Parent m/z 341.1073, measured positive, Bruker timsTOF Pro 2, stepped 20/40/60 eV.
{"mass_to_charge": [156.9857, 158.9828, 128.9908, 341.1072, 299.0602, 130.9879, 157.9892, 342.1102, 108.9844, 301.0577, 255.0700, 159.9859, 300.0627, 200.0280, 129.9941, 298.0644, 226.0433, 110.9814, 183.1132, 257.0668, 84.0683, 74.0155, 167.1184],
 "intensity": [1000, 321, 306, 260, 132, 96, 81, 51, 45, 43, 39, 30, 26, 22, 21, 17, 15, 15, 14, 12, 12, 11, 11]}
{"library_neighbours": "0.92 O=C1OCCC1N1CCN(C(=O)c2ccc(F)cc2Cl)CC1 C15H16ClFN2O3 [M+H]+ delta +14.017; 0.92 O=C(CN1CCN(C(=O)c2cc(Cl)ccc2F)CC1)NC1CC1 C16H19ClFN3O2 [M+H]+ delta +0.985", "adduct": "[M+H]+", "formula": "C16H18ClFN2O3", "rdbe": "8", "smiles": "CC1CC(N2CCN(C(=O)c3ccc(F)cc3Cl)CC2)C(=O)O1"}
